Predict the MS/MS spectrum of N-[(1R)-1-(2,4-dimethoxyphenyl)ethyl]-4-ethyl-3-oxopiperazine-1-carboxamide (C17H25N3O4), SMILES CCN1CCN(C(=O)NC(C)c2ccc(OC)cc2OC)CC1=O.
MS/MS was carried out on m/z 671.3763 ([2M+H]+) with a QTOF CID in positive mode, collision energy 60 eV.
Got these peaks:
125.071 8
127.087 86
129.102 6
153.065 5
153.103 3
155.081 3
155.120 3
165.087 17
165.092 100
170.117 3
170.130 13
198.124 32
